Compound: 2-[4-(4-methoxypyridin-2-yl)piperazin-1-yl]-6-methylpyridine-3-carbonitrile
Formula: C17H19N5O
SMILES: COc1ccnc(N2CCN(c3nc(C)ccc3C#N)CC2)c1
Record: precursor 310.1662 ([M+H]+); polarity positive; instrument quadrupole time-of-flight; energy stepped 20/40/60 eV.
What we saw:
92.050	7
108.045	14
108.069	6
117.045	4
119.061	7
133.077	5
134.074	4
136.064	4
151.087	56
160.088	46
177.103	5
310.167	100
CCS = 174.0
